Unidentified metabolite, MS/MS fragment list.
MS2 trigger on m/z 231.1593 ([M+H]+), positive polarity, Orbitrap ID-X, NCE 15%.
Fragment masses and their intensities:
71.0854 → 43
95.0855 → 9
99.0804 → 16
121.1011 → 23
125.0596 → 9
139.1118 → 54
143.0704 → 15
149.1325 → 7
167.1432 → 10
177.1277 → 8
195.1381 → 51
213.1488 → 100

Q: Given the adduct [M+H]+, what is the neutral mass? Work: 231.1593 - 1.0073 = 230.1520 Da.
2 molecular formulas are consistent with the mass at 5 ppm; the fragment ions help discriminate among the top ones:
C12H22O4 +0.9 ppm, 72%
C13H18N4 -4.9 ppm, 24%
C13H18N4 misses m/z 213.1488; C12H22O4 gets it as C12H21O3+.
The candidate C12H22O4 wins on explained fragment intensity; error +0.9 ppm, RDBE 2.
The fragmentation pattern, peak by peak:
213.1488 C12H21O3+, loss of water (H2O)
195.1381 C12H19O2+, loss of two waters (H4O2)
139.1118 C9H15O+, loss of C3H8O3
121.1011 C9H13+, loss of C3H10O4
71.0854 C5H11+, loss of C7H12O4
Fragment-to-structure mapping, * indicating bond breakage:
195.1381 *C(=O)C(C)C1CCC(C(C)C(*)CC)O1
139.1118 *C1CCC(C(C)C(*)CC)O1
71.0854 *C(C)C(*)CC
Everything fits CCC(O)C(C)C1CCC(C(C)C(=O)O)O1, a C12H22O4 molecule.
Compound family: Oxolanes
